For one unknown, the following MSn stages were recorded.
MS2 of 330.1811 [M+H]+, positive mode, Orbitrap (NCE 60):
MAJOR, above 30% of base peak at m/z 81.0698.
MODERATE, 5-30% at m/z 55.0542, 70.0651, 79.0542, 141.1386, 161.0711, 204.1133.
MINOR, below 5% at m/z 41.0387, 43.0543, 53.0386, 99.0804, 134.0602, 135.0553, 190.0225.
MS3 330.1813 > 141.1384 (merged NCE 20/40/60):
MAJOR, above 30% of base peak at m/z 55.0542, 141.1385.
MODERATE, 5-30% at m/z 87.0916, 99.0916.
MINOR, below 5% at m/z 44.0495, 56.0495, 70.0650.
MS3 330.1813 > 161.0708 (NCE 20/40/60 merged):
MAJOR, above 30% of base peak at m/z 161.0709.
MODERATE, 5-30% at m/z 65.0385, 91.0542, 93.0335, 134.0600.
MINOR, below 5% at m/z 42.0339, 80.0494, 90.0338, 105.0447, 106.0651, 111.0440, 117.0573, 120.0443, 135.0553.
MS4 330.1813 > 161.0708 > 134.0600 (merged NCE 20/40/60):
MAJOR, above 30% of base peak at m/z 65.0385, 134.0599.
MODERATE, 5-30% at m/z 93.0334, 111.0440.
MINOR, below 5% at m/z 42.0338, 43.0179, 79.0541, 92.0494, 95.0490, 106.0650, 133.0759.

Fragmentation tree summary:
C18H24N3O3+ -(C10H7NO3)-> C8H17N2+
C18H24N3O3+ -(C9H15NO2)-> C9H9N2O+ -(CHN)-> C8H8NO+
Q: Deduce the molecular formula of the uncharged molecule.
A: C18H23N3O3
Q: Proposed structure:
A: CC1(C)CCC(C(=O)N2CCN(c3nc4ccccc4o3)CC2)O1
